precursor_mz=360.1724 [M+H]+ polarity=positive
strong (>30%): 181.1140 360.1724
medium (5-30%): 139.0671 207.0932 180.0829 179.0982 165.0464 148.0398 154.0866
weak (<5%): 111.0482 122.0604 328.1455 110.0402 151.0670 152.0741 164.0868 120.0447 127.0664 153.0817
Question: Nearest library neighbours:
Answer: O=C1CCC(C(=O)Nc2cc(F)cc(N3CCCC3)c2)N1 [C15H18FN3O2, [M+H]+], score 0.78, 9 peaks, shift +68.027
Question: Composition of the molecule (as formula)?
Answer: C19H22FN3O3
Question: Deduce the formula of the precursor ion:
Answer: C19H23FN3O3+
Question: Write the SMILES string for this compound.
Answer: COC(=O)c1c(C)[nH]c(C(=O)Nc2cc(F)cc(N3CCCC3)c2)c1C
Question: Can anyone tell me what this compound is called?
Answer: methyl 5-{[3-fluoro-5-(pyrrolidin-1-yl)phenyl]carbamoyl}-2,4-dimethyl-1H-pyrrole-3-carboxylate
Question: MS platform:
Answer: Bruker timsTOF Pro 2
Question: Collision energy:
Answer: stepped 20/40/60 eV
Question: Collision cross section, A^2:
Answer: 197.4
